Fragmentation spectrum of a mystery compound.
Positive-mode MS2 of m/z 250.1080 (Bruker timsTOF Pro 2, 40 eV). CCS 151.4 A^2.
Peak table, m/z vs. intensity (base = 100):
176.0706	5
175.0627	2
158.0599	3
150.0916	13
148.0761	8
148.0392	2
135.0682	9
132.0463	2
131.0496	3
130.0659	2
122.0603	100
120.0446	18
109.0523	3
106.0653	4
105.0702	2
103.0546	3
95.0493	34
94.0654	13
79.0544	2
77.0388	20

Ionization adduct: [M+H]+. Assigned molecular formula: C13H15NO4. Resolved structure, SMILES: CCOc1ccccc1N1CC(C(=O)O)CC1=O.
